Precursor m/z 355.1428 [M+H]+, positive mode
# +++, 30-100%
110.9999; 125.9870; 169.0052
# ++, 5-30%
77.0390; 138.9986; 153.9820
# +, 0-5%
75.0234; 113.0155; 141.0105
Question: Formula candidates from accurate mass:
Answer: C16H15FN8O (+0.7 ppm), C14H26O8S (+1.9 ppm), C17H23ClN2O4 (+2.5 ppm), C17H24Cl2N4 (-6.4 ppm), C10H22N6O6S (+9.5 ppm); 76 CHNOPSFCl formulas within 10 ppm
Question: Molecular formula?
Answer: C17H23ClN2O4
Question: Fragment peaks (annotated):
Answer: 169.0052 C8H6ClO2+; 125.9870 C6H3ClO+; 110.9999 C6H4Cl+
Question: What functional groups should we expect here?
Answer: carboxylic acid, amide, methoxy, tertiary amine, benzene ring, aryl chloride
Question: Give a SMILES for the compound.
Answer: COc1cc(Cl)ccc1C(=O)N1CCCC(N(C)CC(=O)O)CC1
Question: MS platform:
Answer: Bruker timsTOF Pro 2
Question: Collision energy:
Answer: 60 eV
Question: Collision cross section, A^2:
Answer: 180.3
